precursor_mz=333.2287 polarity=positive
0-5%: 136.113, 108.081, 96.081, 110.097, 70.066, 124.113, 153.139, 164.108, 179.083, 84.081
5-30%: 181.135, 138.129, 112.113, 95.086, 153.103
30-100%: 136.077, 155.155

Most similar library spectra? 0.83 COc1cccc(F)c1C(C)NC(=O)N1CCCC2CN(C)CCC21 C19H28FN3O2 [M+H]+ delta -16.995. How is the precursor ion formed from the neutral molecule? [M+H]+. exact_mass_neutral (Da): 332.2212. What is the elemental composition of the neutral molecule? C18H28N4O2. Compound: N-[(1,6-dimethyl-2-oxo-1,2-dihydropyridin-3-yl)methyl]-8-methyl-1,8-diazaspiro[4.5]decane-1-carboxamide. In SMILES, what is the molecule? Cc1ccc(CNC(=O)N2CCCC23CCN(C)CC3)c(=O)n1C. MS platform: Bruker timsTOF Pro 2. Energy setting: 40 eV. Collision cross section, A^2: 182.9.
